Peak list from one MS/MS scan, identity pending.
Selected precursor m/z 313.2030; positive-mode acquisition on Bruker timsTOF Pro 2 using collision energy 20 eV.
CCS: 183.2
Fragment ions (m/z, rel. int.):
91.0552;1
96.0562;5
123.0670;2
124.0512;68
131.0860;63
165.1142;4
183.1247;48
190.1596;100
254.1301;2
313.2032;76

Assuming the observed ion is [M+H]+, M is 313.2030 - 1.0073 = 312.1957 Da.
Accurate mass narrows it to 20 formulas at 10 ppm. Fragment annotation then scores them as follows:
C15H25FN4O2 -1.4 ppm, 99%
C18H24N4O +2.3 ppm, 100%
C15H28N4OS -8.5 ppm, 99%
Fragment-based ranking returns C18H24N4O; error = +2.3 ppm, RDBE = 9.
Peak-by-peak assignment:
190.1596 C13H20N+, loss of C5H5N3O
183.1247 C8H15N4O+, loss of C10H10
165.1142 C8H13N4+, loss of C10H12O
131.0860 C10H11+, loss of C8H14N4O
124.0512 C5H6N3O+, loss of C13H19N
96.0562 C4H6N3+, loss of C14H19NO
Record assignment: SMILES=CCCN(C(=O)CCc1nnc[nH]1)C1CCc2ccccc2C1; formula=C18H24N4O
